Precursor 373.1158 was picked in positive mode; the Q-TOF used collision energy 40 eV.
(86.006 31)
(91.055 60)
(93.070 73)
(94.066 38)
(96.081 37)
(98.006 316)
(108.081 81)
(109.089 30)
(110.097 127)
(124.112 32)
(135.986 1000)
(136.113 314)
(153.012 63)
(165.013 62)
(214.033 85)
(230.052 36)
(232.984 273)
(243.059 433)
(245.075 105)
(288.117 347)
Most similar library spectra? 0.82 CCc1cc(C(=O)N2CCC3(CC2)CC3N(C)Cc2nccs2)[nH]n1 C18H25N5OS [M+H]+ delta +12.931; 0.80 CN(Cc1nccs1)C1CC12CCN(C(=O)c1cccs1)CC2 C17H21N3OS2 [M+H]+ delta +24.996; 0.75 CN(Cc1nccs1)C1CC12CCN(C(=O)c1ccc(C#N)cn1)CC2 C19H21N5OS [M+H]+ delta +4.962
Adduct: [M+H]+
Possible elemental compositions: C18H20N4OS2 (+1.8 ppm), C9H19Cl2FN10O (-5.1 ppm), C10H22ClF4N4O2P (-5.3 ppm), C12H17ClN8O4 (+6.4 ppm), C22H16N2O4 (-6.7 ppm); 126 CHNOPSFCl formulas within 10 ppm
Top-ranked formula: C18H20N4OS2
What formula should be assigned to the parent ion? C18H21N4OS2+
Elucidated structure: CN(Cc1nccs1)C1CC12CCN(C(=O)c1sccc1C#N)CC2
Compound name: 2-(1-{methyl[(1,3-thiazol-2-yl)methyl]amino}-6-azaspiro[2.5]octane-6-carbonyl)thiophene-3-carbonitrile
